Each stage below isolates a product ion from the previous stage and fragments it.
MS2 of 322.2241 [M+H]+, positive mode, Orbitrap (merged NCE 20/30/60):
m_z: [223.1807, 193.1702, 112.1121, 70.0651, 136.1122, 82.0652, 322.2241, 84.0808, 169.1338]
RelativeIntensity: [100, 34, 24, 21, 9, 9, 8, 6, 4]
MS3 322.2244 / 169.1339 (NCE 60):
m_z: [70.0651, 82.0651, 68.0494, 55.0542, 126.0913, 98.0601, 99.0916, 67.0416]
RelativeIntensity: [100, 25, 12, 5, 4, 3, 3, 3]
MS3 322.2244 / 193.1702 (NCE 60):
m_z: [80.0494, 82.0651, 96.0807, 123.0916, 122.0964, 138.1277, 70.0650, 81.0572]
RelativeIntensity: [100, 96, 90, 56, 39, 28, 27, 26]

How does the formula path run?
C16H28N5O2+, minus C7H11N3O gives C9H17N2O+
C16H28N5O2+, minus C4H7N3O2 gives C12H21N2+
FORMULA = C16H27N5O2
SMILES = CC(C)N1CCCC(N2CCCC(n3cc(CO)nn3)C2)C1=O
